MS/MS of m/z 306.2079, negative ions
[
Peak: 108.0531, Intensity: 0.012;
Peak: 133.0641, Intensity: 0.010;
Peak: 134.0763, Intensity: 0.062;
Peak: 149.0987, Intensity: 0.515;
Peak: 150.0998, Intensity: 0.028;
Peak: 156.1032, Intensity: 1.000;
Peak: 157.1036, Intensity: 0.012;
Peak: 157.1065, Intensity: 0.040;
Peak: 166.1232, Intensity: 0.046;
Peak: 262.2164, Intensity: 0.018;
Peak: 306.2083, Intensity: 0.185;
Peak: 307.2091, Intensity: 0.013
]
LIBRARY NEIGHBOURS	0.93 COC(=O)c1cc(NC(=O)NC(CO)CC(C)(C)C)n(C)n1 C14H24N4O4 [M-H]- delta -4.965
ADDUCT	[M-H]-
NEUTRAL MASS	307.2147
FORMULA	C18H29NO3
PRECURSOR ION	C18H28NO3-
RDBE	5
GROUPS	carboxylic acid; amide; piperidine
SMILES	CC(C)=CC1C(C(=O)N2CCCC(CCC(=O)O)C2)C1(C)C
NAME	3-{1-[2,2-dimethyl-3-(2-methylprop-1-en-1-yl)cyclopropanecarbonyl]piperidin-3-yl}propanoic acid
INSTRUMENT	Bruker timsTOF Pro 2
COLLISION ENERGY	40 eV
CCS	182.0
